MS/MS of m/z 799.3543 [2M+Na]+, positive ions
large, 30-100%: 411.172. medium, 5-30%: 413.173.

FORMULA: C21H28N2O3S
INSTRUMENT: Bruker timsTOF Pro 2
COLLISION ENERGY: 20 eV
CCS: 279.8
